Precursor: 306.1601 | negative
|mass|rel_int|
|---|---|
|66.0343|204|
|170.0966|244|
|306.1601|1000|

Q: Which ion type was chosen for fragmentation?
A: [M-H]-
Q: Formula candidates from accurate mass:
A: C9H19F2N9O (-2.2 ppm), C19H21N3O (-3.5 ppm), C13H26ClN3O3 (+3.6 ppm); 9 CHNOPSFCl formulas within 5 ppm
Q: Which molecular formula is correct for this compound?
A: C19H21N3O
Q: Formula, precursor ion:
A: C19H20N3O-
Q: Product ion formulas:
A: 66.0343 C4H4N-
Q: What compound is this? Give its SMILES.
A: CC(C)c1cc(C(=O)NCCn2cccc2)c2ccccc2n1
Q: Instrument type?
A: Orbitrap ID-X
Q: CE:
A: NCE 20
